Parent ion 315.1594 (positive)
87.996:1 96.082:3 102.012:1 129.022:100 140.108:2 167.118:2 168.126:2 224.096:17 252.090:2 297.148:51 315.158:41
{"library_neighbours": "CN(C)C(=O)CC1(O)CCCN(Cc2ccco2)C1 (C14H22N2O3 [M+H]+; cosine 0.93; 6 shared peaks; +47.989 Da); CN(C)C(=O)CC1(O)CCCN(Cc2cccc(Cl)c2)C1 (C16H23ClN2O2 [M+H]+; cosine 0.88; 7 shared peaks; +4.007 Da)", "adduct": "[M+H]+", "neutral_mass": "314.1510", "formula": "C14H23ClN4O2", "precursor_ion": "C14H24ClN4O2+", "fragments": "297.148 C14H22ClN4O+; 224.096 C11H15ClN3+; 129.022 C5H6ClN2+", "smiles": "c1(Cl)cnn(C)c1CN1CCCC(O)(CC(=O)N(C)C)C1", "instrument": "Bruker timsTOF Pro 2", "collision_energy": "stepped 20/40/60 eV", "ccs": "170.3"}
